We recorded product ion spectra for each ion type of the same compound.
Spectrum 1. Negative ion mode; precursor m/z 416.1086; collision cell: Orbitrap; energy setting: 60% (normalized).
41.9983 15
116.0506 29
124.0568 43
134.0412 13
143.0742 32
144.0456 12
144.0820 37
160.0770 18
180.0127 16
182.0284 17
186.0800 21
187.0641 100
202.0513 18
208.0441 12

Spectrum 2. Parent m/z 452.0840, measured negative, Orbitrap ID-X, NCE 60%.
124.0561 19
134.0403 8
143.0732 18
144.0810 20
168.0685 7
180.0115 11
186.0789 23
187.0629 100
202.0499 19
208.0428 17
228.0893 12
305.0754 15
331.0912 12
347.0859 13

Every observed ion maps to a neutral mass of 417.1159 from 416.1086 as [M-H]-, 417.1146 from 452.0840 as [M+Cl]-.
- Which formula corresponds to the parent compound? C20H20FN3O4S
- Fragment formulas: from the [M+Cl]- precursor, 208.0428 C10H10NO2S-, 144.0810 C10H10N-, 143.0732 C10H9N-, 124.0561 C7H7FN-
- Proposed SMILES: CC(=O)Nc1onc(C)c1-c1ccc(C)c(S(=O)(=O)Nc2ccc(F)cc2C)c1
- Any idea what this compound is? N-(4-{3-[(4-FLUORO-2-METHYLPHENYL)SULFAMOYL]-4-METHYLPHENYL}-3-METHYL-1,2-OXAZOL-5-YL)ACETAMIDE
